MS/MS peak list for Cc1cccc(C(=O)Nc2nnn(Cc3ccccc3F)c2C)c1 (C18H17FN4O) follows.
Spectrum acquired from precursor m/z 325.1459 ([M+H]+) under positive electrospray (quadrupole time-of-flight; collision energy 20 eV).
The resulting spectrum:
> 30 %: [325.1462 [C18H18FN4O+],119.0501 [C8H7O+],109.0457 [C7H6F+]]
5–30 %: [180.0831,307.1361 [C18H16FN4+]]
≤ 5 %: [91.0549,297.1408,279.1304]
Collision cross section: 179.8
